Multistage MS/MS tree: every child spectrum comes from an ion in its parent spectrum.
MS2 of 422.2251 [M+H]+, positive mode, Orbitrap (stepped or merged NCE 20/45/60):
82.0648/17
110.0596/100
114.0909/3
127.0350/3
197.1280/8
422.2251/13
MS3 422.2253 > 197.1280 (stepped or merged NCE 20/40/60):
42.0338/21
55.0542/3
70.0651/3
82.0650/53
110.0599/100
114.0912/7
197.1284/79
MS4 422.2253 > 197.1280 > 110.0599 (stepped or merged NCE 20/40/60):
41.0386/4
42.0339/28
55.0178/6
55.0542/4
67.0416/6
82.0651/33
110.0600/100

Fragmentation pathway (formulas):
C22H30F2N3O3+ -(C12H13F2NO)-> C10H17N2O2+ -(C4H9NO)-> C6H8NO+
formula	C22H29F2N3O3
smiles	O=C1CC(NC(=O)C2(c3ccc(F)cc3F)CCCC2)CN1CCN1CCOCC1
